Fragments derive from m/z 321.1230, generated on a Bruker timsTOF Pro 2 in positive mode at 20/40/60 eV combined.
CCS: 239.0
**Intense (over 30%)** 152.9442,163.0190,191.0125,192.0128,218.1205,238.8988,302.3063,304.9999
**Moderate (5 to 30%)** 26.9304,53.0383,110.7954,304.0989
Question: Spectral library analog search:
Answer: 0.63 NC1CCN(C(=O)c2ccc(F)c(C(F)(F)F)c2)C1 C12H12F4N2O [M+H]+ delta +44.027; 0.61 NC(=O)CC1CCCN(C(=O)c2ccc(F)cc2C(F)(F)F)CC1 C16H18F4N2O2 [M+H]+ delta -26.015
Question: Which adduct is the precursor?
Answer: [M+H]+
Question: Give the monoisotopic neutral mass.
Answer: 320.1148
Question: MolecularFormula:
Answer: C14H16F4N2O2
Question: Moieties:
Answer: amide, benzene ring, trifluoromethyl, aryl fluoride
Question: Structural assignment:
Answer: CCC(CC)(NC(=O)c1ccc(F)cc1C(F)(F)F)C(N)=O
Question: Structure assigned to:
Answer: 2-ethyl-2-{[4-fluoro-2-(trifluoromethyl)phenyl]formamido}butanamide
